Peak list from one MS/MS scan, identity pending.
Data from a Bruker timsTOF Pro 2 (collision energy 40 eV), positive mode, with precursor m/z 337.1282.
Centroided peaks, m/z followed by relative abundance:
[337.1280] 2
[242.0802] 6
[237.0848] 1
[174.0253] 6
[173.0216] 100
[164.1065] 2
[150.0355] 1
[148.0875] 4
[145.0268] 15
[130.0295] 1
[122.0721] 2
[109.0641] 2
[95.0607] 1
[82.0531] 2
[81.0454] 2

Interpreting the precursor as [M+H]+ gives M = 337.1282 - 1.0073, i.e. 336.1209 Da.
Accurate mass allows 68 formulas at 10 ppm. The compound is C16H15F3N4O (+3.4 ppm, 10 rings plus double bonds).
Which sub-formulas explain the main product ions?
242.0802 C12H11F3NO+, loss of C4H5N3
173.0216 C8H4F3O+, loss of C8H12N4
145.0268 C7H4F3+, loss of C9H12N4O
Interpreted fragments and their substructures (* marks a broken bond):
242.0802 *CCN(CC*)C(=O)c1ccccc1C(F)(F)F
173.0216 *C(=O)c1ccccc1C(F)(F)F
145.0268 *c1ccccc1C(F)(F)F
These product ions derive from O=C(c1ccccc1C(F)(F)F)N1CCN(c2cnccn2)CC1, molecular formula C16H15F3N4O.
